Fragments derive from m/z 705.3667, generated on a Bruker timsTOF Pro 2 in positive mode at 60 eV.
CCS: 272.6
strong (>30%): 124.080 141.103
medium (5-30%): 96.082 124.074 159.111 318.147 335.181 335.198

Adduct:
[2M+H]+
Top-ranked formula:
C21H24N2O3
Suggested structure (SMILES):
NC(=O)CC1(O)CCCN(C(=O)Cc2ccc(-c3ccccc3)cc2)C1
